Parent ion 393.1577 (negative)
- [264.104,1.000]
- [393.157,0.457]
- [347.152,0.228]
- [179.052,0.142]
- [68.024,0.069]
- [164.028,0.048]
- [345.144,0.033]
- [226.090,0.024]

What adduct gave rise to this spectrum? [M+HCOO]-. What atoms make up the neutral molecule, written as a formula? C17H21FN4O3. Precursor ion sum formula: C18H22FN4O5-. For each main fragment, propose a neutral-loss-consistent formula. 347.152 C17H20FN4O3-, 264.104 C14H15FNO3-, 179.052 C10H8FO2-, 68.024 C2H2N3-. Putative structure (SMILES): COc1ccc(CCC(=O)N2CCC(O)(Cn3ccnn3)C2)cc1F. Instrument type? Bruker timsTOF Pro 2. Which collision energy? 20/40/60 eV combined. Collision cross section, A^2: 187.1.
